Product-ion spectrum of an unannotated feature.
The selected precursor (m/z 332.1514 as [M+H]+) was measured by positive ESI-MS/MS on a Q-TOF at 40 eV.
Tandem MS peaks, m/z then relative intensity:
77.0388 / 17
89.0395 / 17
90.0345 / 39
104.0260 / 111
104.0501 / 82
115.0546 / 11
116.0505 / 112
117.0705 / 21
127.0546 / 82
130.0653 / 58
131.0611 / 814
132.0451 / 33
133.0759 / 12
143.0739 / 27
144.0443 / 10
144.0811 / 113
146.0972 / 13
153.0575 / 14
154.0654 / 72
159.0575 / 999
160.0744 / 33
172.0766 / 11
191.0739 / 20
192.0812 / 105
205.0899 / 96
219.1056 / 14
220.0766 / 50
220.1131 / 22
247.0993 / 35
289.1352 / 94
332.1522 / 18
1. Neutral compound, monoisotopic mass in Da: 331.1433
2. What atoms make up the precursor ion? C19H18N5O+
3. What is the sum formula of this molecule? C19H17N5O
4. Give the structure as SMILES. n1nnc(C)n1-c1ccc(C(=O)N2CC3(CC3)c3ccccc32)cc1
5. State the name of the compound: 1'-[4-(5-methyl-1H-1,2,3,4-tetrazol-1-yl)benzoyl]-1',2'-dihydrospiro[cyclopropane-1,3'-indole]
